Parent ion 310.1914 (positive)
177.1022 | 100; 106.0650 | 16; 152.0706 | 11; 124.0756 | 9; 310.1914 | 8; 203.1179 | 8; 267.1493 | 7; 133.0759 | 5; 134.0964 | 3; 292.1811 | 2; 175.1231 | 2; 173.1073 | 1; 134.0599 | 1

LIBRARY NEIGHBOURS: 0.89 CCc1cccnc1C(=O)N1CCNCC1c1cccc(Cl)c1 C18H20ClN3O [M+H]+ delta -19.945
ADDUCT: [M+H]+
FORMULA: C19H23N3O
FRAGMENTS: 203.1179 C12H15N2O+; 177.1022 C10H13N2O+; 106.0650 C7H8N+
SMILES: CCc1cccnc1C(=O)N1CCN(c2cccc(C)c2)CC1
INSTRUMENT: Orbitrap ID-X
COLLISION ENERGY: 30% (normalized)
